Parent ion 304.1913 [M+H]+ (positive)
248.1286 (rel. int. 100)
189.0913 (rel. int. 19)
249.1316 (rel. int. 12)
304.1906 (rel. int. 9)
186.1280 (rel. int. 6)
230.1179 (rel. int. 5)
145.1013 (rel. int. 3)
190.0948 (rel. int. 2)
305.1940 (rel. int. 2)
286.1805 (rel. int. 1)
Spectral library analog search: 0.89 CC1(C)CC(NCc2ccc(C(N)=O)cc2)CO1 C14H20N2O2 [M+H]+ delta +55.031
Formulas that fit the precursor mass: C11H25N7OS (-0.3 ppm), C18H25NO3 (+1.9 ppm), C13H26ClN5O (+4.7 ppm), C13H25F4NO2 (+6.2 ppm), C16H24F3NO (+10.0 ppm); 12 CHNOPSFCl formulas within 10 ppm
Which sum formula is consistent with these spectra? C18H25NO3
Note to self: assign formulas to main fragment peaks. 248.1286 C14H18NO3+; 230.1179 C14H16NO2+; 189.0913 C12H13O2+; 186.1280 C13H16N+; 145.1013 C11H13+
How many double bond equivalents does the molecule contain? 7
Predicted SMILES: CC1(C)CC(NCC2CCCc3ccc(C(=O)O)cc32)CO1
State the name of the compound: 8-{[(5,5-dimethyloxolan-3-yl)amino]methyl}-5,6,7,8-tetrahydronaphthalene-2-carboxylic acid
MS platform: Bruker timsTOF Pro 2
Energy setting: 20 eV
CCS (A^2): 172.9
